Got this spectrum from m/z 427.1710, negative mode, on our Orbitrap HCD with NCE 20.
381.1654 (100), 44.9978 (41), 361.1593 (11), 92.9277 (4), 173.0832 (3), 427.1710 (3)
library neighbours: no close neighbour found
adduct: [M+HCOO]-
formula: C17H21F3N6O
smiles: O=C(NCc1ccnc(-n2ccnc2)c1)NCC1CCN(CC(F)(F)F)C1
